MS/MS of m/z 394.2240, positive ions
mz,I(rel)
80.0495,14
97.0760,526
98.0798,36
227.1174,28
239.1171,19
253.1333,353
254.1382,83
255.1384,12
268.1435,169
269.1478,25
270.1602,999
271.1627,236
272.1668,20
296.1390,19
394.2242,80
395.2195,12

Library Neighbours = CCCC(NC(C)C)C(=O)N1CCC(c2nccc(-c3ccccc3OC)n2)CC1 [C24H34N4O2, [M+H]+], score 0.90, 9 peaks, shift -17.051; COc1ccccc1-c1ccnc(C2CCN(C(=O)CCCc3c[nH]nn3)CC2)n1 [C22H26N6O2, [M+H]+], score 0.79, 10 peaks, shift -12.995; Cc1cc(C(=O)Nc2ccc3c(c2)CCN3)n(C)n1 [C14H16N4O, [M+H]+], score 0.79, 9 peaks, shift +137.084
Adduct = [M+H]+
Formula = C22H27N5O2
Precursor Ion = C22H28N5O2+
Fragments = 270.1602 C16H20N3O+, 268.1435 C16H18N3O+, 253.1333 C16H17N2O+, 97.0760 C5H9N2+
Smiles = COc1ccc(-c2ccnc(C3CCN(C(=O)C(N)CCCC#N)CC3)n2)cc1
Instrument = Bruker timsTOF Pro 2
Collision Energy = 40 eV
Ccs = 198.6
